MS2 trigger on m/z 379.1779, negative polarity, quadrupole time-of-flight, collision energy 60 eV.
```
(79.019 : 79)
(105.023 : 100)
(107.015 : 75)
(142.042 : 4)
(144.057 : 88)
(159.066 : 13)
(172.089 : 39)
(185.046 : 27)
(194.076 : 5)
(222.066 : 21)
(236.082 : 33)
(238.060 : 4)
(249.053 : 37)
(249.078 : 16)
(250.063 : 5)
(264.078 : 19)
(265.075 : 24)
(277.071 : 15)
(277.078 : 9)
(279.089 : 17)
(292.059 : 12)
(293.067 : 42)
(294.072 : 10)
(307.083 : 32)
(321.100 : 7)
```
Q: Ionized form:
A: [M-H]-
Q: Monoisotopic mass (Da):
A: 380.1848
Q: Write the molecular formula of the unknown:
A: C21H24N4O3
Q: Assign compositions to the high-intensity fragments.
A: 307.083 C16H11N4O3-; 293.067 C15H9N4O3-; 185.046 C9H5N4O-; 172.089 C10H10N3-; 144.057 C8H6N3-
Q: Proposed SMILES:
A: COc1cc(C(=O)Nc2ccc3nnc(C4CCC4)n3c2)ccc1OC(C)C
Q: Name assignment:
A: N-{3-cyclobutyl-[1,2,4]triazolo[4,3-a]pyridin-6-yl}-3-methoxy-4-(propan-2-yloxy)benzamide
